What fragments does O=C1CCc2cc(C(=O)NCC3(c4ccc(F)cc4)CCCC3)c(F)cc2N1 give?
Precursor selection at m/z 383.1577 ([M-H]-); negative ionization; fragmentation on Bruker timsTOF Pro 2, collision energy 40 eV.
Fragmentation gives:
Peak m/z | Abund | Ion
--- | --- | ---
163.044 | 35 | C9H6FNO-
164.052 | 34 | C9H7FNO-
177.060 | 62 | C10H8FNO-
191.039 | 18 | C10H6FNO2-
199.052 | 19 | C11H7N2O2-
200.059 | 31 | C11H8N2O2-
219.058 | 46 | C11H8FN2O2-
383.158 | 100 | C22H21F2N2O2-
CCS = 200.3
